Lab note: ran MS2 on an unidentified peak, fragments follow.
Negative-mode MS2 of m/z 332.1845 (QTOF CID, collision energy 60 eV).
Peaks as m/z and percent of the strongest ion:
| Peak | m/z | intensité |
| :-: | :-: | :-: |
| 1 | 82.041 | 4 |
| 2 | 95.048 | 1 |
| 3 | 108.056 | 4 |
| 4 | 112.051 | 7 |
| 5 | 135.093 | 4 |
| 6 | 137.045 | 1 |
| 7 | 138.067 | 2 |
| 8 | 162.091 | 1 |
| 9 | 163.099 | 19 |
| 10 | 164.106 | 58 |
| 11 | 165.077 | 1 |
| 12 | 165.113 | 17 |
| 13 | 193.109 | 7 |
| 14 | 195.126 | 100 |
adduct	[M-H]-
formula	C15H23N7O2
smiles	COCc1nc(C2CCCCN2C(=O)NCc2ccnn2C)n[nH]1
